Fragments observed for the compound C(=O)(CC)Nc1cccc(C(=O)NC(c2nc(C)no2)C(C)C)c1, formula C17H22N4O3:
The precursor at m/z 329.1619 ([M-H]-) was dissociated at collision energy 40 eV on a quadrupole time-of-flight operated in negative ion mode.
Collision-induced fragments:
above 30% of base peak	148.0769 [C9H10NO-], 243.0785
5-30%	92.0512 [C6H6N-], 245.1291 [C14H17N2O2-], 189.1035 [C11H13N2O-], 147.0679, 110.0354 [C4H4N3O-], 135.0554 [C7H7N2O-], 191.0819 [C10H11N2O2-], 189.0992, 173.0725 [C10H9N2O-], 202.0746 [C11H10N2O2-]
Ion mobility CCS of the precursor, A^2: 188.6
